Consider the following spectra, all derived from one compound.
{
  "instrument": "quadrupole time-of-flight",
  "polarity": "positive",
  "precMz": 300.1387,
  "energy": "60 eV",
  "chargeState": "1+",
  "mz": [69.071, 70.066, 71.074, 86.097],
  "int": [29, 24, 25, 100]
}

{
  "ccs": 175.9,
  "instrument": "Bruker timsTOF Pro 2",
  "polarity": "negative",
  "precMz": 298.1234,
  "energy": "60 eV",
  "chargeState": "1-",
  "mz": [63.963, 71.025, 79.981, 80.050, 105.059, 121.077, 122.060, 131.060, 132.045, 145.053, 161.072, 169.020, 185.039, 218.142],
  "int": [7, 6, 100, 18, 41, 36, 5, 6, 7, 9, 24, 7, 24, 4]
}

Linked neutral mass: 299.1314 from 300.1387 as [M+H]+; 299.1307 from 298.1234 as [M-H]-
1. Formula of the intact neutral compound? C13H21N3O3S
2. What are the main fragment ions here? from the [M-H]- precursor, 185.039 C7H9N2O2S-, 161.072 C9H9N2O-, 105.059 C7H7N-, 80.050 C5H6N-, 79.981 H2NO2S-
3. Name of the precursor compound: (2S)-2-amino-3,3-dimethyl-N-(3-methyl-5-sulfamoylphenyl)butanamide
4. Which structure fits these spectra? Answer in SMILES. Cc1cc(NC(=O)C(N)C(C)(C)C)cc(S(N)(=O)=O)c1
